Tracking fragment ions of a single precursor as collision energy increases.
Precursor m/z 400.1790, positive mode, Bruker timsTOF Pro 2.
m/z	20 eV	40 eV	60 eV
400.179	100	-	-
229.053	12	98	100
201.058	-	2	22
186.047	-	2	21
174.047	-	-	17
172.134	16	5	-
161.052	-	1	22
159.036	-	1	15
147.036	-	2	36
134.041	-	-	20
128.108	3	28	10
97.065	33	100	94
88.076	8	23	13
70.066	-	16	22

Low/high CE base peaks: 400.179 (C20H23FN5O3+) / 229.053 (C11H6FN4O+).
1. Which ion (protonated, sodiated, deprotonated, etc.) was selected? [M+H]+
2. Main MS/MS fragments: 229.053 C11H6FN4O+, 201.058 C10H6FN4+, 186.047 C10H5FN3+, 174.047 C9H5FN3+, 172.134 C9H18NO2+, 161.052 C9H6FN2+, 159.036 C9H4FN2+, 128.108 C7H14NO+
3. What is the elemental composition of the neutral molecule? C20H22FN5O3
4. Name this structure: N-[1-(4-cyano-2-fluorophenyl)-1H-pyrazol-3-yl]-1,7-dimethyl-2,6-dioxa-9-azaspiro[4.5]decane-9-carboxamide
5. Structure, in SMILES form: c1cc(C#N)cc(F)c1-n1ccc(NC(=O)N2CC(C)OC3(CCOC3C)C2)n1
